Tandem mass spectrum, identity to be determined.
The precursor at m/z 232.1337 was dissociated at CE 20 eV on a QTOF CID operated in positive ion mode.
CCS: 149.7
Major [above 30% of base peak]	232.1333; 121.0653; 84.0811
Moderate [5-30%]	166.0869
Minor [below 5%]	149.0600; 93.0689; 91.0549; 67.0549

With [M+H-H2O]+ as the ion type, we get M = 232.1337 + 17.0033 = 249.1370.
10 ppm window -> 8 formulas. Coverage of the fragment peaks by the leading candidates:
C7H19N7OS -0.8 ppm, 40%
C14H19NO3 +2.0 ppm, 99%
C9H20ClN5O +5.4 ppm, 96%
C8H20N5O2P +6.1 ppm, 99%
C7H16FN7O2 +8.2 ppm, 92%
Candidate C14H19NO3 preferred (+2.0 ppm, RDBE 6); candidates such as C8H20N5O2P achieve the same coverage only with more heteroatom kinds.
Subformula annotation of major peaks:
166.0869 C9H12NO2+, loss of C5H6
121.0653 C8H9O+, loss of C6H9NO
91.0549 C7H7+, loss of C7H11NO2; benzyl/tropylium
84.0811 C5H10N+, loss of C9H8O2
Parts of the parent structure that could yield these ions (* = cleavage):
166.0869 *NC(=O)Cc1ccccc1OC
121.0653 *Cc1ccccc1OC
91.0549 *Cc1ccccc1*
84.0811 *NC1CCC(*)C1
It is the C14H19NO3 compound drawn as COc1ccccc1CC(=O)NC1CCC(O)C1.
